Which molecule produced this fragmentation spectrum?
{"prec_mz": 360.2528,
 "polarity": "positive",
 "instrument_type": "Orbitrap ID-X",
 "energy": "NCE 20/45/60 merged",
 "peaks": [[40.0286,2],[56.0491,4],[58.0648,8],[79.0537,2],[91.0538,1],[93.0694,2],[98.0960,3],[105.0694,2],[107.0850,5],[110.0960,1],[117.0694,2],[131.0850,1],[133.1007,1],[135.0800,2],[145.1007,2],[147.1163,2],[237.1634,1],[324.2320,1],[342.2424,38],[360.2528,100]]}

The [M+H]+ assignment implies a neutral mass of 360.2528 - 1.0073 = 359.2455 Da.
At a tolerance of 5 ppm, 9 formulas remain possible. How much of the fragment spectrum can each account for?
C12H31F2N7O3 -0.3 ppm, 57%
C17H34ClN5O +0.9 ppm, 78%
C22H33NO3 -1.4 ppm, 95%
C15H33N7OS -3.4 ppm, 89%
C19H34FNO4 -4.6 ppm, 78%
Formula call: C22H33NO3 | -1.4 ppm | RDBE 7
Consistent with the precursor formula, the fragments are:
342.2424 C22H32NO2+, loss of water (H2O)
107.0850 C8H11+, loss of C14H23NO3
98.0960 C6H12N+, loss of C16H22O3
58.0648 C3H8N+, loss of C19H26O3
56.0491 C3H6N+, loss of C19H28O3
Based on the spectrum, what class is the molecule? Lipids and lipid-like molecules / Prenol lipids
Output: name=12-epi-Napelline; formula=C22H33NO3; smiles=C=C1C2CC3(C1O)C1CC4C5(C)CCC(O)C4(C1N(CC)C5)C3CC2O
